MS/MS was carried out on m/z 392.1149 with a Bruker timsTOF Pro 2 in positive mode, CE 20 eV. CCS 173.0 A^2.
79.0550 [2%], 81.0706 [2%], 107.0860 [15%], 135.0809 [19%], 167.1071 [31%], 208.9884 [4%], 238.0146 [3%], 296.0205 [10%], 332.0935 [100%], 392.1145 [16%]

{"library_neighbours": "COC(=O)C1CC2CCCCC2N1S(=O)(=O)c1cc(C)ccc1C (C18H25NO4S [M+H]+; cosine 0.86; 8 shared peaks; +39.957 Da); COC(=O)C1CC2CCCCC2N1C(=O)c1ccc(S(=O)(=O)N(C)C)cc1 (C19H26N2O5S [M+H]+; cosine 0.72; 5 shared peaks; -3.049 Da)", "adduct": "[M+H]+", "candidate_formulas": "C17H20F3NO4S (+2.8 ppm), C21H23Cl2NO2 (-7.6 ppm), C13H22F4N3O2PS (-7.7 ppm); 143 CHNOPSFCl formulas within 10 ppm", "formula": "C17H20F3NO4S", "fragments": "332.0935 C15H17F3NO2S+, 296.0205 C10H9F3NO4S+, 238.0146 C8H7F3NO2S+, 208.9884 C7H4F3O2S+, 167.1071 C10H15O2+, 135.0809 C9H11O+, 107.0860 C8H11+", "smiles": "COC(=O)C1CC2CCCCC2N1S(=O)(=O)c1ccccc1C(F)(F)F", "name": "methyl 1-[2-(trifluoromethyl)benzenesulfonyl]-octahydro-1H-indole-2-carboxylate"}
